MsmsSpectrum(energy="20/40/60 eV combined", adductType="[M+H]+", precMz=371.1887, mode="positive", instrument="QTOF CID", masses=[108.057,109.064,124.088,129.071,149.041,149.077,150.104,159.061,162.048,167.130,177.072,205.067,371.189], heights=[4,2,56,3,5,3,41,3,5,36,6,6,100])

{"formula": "C20H23FN4O2", "smiles": "CC(NC(=O)C1CC12CCOc1ccc(F)cc12)c1nnc2n1CCCC2"}
